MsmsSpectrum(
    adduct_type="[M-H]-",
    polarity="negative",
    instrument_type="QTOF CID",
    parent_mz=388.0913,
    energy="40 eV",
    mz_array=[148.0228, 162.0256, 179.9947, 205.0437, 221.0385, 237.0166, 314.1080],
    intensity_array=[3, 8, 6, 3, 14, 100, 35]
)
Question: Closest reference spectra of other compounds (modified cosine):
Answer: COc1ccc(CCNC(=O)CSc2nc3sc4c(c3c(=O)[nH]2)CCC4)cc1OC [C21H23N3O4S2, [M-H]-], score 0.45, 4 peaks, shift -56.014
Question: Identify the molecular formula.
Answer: C17H19N5O2S2
Question: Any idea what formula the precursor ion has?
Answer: C17H18N5O2S2-
Question: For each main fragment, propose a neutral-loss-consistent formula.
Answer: 237.0166 C10H9N2OS2-; 205.0437 C10H9N2OS-; 162.0256 C8H6N2S-
Question: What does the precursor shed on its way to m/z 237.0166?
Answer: C7H9N3O
Question: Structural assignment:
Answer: c1(C)cc(NC(=O)CSc2nc3sc4c(c3c(=O)n2C)CCC4)n(C)n1
